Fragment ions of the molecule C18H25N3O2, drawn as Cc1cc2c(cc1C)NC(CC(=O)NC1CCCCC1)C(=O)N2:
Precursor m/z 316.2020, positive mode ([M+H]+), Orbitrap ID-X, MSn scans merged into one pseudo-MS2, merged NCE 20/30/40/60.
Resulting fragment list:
175.086 100 C10H11N2O+
147.092 51 C9H11N2+
142.122 37 C8H16NO+
132.068 20 C8H8N2+
60.044 19 C2H6NO+
131.060 15 C8H7N2+
100.112 14 C6H14N+
55.054 13 C4H7+
316.202 12 C18H26N3O2+
83.085 6 C6H11+
93.070 6
120.081 6 C8H10N+
